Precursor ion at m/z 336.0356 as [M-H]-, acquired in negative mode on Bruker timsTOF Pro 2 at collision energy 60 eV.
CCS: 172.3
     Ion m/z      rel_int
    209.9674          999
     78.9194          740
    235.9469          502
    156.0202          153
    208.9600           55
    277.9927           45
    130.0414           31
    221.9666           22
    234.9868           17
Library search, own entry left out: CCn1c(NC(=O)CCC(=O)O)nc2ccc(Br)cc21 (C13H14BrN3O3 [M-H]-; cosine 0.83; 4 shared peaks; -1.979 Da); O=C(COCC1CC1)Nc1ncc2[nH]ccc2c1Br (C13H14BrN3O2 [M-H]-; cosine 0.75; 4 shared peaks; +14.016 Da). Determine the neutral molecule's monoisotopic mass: 337.0426. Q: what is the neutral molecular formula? C14H16BrN3O2. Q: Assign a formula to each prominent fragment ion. 277.9927 C11H9BrN3O-; 235.9469 C8H3BrN3O-; 209.9674 C7H5BrN3-; 78.9194 Br-. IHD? 8. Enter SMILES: CCn1c(NC(=O)C2CCOC2)nc2ccc(Br)cc21.
